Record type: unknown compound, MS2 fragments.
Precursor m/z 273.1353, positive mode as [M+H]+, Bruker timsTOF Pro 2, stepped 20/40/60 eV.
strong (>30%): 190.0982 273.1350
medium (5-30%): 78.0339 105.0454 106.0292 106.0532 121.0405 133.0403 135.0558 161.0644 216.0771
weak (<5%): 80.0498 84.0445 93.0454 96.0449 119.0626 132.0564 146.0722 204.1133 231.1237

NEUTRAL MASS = 272.1273
PRECURSOR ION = C14H17N4O2+
FRAGMENTS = 190.0982 C10H12N3O+; 133.0403 C7H5N2O+; 78.0339 C5H4N+
FORMULA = C14H16N4O2
RDBE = 9
GROUPS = amide, aniline nitrogen, pyridine
SMILES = C=CCNC(=O)c1ccc(NCc2cc(C)on2)nc1
